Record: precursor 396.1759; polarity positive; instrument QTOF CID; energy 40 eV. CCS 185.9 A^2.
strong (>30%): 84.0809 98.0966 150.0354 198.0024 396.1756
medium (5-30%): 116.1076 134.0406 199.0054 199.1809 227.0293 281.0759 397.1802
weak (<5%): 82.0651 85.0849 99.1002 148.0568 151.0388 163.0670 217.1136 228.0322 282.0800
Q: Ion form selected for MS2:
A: [M+H]+
Q: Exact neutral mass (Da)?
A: 395.1679
Q: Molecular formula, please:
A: C19H26FN3O3S
Q: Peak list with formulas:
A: 281.0759 C13H14FN2O2S+, 198.0024 C8H5FNO2S+, 116.1076 C6H14NO+, 98.0966 C6H12N+, 84.0809 C5H10N+
Q: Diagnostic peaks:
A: 84.0809 = tetrahydropyridinium (piperidine type)
Q: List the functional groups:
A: tertiary amine, sulfonamide, benzene ring, indole, piperidine, pyrrolidine, aryl fluoride
Q: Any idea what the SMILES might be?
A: O=S(=O)(c1c[nH]c2cccc(F)c12)N1CCC(OCCN2CCCC2)CC1
